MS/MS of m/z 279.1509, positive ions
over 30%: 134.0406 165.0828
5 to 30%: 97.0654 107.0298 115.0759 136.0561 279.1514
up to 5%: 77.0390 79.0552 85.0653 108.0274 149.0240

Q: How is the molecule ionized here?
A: [M+H]+
Q: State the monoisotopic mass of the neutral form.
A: 278.1431
Q: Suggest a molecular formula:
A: C15H19FN2O2
Q: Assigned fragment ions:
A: 165.0828 C9H10FN2+; 134.0406 C8H5FN+; 115.0759 C6H11O2+; 107.0298 C7H4F+; 97.0654 C6H9O+
Q: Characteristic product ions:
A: 77.0390 = phenyl
Q: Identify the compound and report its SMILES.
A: CN(Cc1ccc(F)c(C#N)c1)C1(CO)CCOCC1
Q: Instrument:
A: Bruker timsTOF Pro 2
Q: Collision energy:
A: 20/40/60 eV combined
Q: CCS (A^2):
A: 166.5
